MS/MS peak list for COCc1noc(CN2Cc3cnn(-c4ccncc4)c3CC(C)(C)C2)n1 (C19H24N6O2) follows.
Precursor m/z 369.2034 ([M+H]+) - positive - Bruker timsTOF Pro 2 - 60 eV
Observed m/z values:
79.042 0.24 "C5H5N+"
131.061 1.00
145.077 0.29 "C9H9N2+"
158.072 0.26 "C9H8N3+"
172.087 0.53 "C10H10N3+"
173.095 0.27
198.103 0.34 "C12H12N3+"
212.118 0.37 "C13H14N3+"
Ion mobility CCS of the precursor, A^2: 191.4
